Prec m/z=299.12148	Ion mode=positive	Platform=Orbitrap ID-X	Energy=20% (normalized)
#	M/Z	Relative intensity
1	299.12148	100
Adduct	[M+H]+
Formula	C17H18N2OS
Precursor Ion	C17H19N2OS+
